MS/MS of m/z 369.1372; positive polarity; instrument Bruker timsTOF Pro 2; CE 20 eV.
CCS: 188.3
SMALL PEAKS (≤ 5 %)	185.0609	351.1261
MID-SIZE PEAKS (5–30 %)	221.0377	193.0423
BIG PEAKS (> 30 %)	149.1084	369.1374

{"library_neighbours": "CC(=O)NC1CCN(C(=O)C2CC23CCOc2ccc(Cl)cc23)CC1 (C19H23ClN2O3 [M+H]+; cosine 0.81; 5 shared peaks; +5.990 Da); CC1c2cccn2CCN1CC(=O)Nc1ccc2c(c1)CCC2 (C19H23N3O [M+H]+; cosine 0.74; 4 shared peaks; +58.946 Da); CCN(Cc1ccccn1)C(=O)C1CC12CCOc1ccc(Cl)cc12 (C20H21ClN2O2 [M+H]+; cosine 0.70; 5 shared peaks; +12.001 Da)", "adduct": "[M+H]+", "formula": "C21H21ClN2O2", "precursor_ion": "C21H22ClN2O2+", "fragments": "193.0423 C11H10ClO+, 185.0609 C12H9O2+", "smiles": "O=C(C1CC12CCOc1ccc(Cl)cc12)N(Cc1ccccn1)C1CC1"}
